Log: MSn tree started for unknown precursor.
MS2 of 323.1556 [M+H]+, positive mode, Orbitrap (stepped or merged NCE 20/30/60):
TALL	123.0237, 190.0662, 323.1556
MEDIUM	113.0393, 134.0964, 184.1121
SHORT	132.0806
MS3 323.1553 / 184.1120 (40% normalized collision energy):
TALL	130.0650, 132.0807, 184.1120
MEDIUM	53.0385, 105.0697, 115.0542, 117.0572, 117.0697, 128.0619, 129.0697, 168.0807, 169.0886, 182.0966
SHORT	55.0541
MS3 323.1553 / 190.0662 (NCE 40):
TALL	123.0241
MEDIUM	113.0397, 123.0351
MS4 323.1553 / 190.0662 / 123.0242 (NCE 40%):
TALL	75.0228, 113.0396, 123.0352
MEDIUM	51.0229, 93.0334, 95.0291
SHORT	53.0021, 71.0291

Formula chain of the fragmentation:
C20H20FN2O+, minus C7H6FNO gives C13H14N+
C20H20FN2O+, minus C9H11N gives C11H9FNO+, minus C4H5N gives C7H4FO+
- what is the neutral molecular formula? C20H19FN2O
- In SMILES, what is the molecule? O=C(NCC#CCN1CCc2ccccc2C1)c1cccc(F)c1
